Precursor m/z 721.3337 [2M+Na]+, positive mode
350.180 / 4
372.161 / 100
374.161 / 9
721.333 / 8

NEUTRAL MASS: 349.1712
FORMULA: C19H27NO3S
FRAGMENTS: 372.161 C19H27NNaO3S+
INSTRUMENT: Bruker timsTOF Pro 2
COLLISION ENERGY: 20 eV
CCS: 268.6
